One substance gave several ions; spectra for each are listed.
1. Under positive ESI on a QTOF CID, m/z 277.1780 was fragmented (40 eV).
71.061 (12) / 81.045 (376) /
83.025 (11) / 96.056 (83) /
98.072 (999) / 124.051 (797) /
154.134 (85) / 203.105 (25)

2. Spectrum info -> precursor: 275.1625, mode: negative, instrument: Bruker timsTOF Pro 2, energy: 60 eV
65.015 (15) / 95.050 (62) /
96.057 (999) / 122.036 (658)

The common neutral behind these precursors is 276.1707 from 277.1780 as [M+H]+; 276.1698 from 275.1625 as [M-H]-.
formula: C13H20N6O
fragments: from the [M-H]- precursor, 122.036 C5H4N3O-; 96.057 C4H6N3-
smiles: CCC(C)n1ncc(NC(=O)Nc2cc(C)n[nH]2)c1C
